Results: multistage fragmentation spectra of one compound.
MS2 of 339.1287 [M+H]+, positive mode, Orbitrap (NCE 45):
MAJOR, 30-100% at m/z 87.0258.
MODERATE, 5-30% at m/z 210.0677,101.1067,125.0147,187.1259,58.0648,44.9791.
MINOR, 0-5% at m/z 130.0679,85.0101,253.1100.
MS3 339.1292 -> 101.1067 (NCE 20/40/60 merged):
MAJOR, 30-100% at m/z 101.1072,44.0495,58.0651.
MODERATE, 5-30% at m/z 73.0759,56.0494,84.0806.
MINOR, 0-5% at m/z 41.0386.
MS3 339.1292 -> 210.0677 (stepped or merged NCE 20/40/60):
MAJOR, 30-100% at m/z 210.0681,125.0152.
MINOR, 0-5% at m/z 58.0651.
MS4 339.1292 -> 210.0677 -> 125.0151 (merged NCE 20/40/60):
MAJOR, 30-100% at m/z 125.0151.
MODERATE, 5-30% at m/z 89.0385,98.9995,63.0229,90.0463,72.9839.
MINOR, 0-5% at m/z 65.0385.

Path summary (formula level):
C17H24ClN2OS+ -(C12H11ClOS)-> C5H13N2+
C17H24ClN2OS+ -(C6H11NS)-> C11H13ClNO+ -(C4H7NO)-> C7H6Cl+
Question: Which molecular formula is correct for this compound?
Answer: C17H23ClN2OS
Question: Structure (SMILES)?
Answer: O=C(Cc1ccccc1Cl)N1CCCN(C2CCSC2)CC1
